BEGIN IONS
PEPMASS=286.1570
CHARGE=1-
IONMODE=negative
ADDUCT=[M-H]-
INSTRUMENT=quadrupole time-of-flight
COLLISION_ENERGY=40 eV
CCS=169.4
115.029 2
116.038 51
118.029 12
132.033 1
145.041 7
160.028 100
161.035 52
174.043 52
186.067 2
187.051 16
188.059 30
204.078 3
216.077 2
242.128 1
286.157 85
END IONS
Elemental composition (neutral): C16H21N3O2
Proposed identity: 2-[(2-cyclopropylpropyl)amino]-3-(2-hydroxyethyl)-3,4-dihydroquinazolin-4-one
Propose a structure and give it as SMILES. CC(CNc1nc2ccccc2c(=O)n1CCO)C1CC1
